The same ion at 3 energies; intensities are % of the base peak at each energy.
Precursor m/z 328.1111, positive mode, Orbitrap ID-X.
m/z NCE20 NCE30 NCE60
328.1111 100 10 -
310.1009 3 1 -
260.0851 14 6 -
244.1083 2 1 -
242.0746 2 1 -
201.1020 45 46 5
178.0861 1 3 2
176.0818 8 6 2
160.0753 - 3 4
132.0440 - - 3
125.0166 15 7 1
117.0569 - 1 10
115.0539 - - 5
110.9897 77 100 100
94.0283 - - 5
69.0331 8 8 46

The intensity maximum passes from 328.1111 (C17H18N3O2S+) at low energy to 110.9897 (C5H3OS+) at high energy.
Which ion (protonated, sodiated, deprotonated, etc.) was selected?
[M+H]+
Q: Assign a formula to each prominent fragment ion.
260.0851 C13H14N3OS+; 201.1020 C12H13N2O+; 125.0166 C5H5N2S+; 117.0569 C8H7N+; 110.9897 C5H3OS+; 69.0331 C4H5O+
Proposed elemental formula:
C17H17N3O2S
In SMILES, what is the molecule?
CC(=NNC(=O)c1cccs1)c1cccc(NC(=O)C2CC2)c1
